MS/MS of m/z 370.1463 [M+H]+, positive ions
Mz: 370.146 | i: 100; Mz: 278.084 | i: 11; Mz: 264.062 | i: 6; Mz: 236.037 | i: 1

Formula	C21H23NO3S
Class	Phenylpropanoids and polyketides / Stilbenes
Smiles	c1cc(C)ccc1C1=C(c2ccc(S(C)(=O)=O)cc2)CN(CCC)C1=O
Name	Imrecoxib
Instrument	Orbitrap ID-X
Collision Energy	NCE 20
